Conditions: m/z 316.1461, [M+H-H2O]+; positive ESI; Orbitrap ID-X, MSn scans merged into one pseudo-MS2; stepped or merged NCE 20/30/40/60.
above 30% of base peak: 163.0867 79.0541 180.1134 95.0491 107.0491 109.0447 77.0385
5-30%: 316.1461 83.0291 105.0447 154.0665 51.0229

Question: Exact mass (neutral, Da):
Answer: 333.1489
Question: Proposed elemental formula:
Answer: C17H20FN3O3
Question: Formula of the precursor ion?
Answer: C17H19FN3O2+
Question: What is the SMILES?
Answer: Cc1noc(C2CC(O)C(CNC(=O)Cc3ccc(F)cc3)C2)n1
